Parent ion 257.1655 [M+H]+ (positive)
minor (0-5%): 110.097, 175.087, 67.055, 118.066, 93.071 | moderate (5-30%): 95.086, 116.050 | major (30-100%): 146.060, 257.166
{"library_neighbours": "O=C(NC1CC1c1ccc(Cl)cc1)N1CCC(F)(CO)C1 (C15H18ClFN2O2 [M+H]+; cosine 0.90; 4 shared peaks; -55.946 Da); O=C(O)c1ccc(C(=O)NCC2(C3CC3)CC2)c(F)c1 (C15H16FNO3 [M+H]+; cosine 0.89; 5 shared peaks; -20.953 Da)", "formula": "C16H20N2O", "fragments": "146.060 C9H8NO+; 116.050 C8H6N+; 110.097 C7H12N+; 95.086 C7H11+", "groups": "methoxy; tertiary amine; nitrile; benzene ring; pyrrolidine", "smiles": "COc1cc(C#N)ccc1CN1CCCC1C1CC1", "instrument": "Bruker timsTOF Pro 2", "collision_energy": "20 eV"}
